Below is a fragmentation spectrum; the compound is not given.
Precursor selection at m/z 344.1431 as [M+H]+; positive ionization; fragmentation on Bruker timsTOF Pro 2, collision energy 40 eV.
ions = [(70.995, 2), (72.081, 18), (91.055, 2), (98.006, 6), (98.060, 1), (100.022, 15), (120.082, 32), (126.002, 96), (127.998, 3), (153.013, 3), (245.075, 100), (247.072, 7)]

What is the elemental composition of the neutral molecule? C18H21N3O2S. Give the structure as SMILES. Cc1ncsc1C(=O)NC(Cc1ccccc1)C(=O)N1CCCC1. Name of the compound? 4-methyl-N-[1-oxo-3-phenyl-1-(pyrrolidin-1-yl)propan-2-yl]-1,3-thiazole-5-carboxamide.
